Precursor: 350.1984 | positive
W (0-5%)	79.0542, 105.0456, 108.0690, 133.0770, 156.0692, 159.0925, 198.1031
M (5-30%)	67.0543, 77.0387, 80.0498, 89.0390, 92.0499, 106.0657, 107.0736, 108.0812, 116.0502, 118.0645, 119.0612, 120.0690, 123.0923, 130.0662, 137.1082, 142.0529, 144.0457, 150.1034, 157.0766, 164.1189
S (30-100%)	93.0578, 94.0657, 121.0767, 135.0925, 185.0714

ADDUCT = [M+H]+
FORMULA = C20H23N5O
SMILES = Cc1cc(C(=O)N(C)Cc2ccc(N(C)C)nc2)nn1-c1ccccc1
INSTRUMENT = Bruker timsTOF Pro 2
COLLISION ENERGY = 60 eV
CCS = 184.4
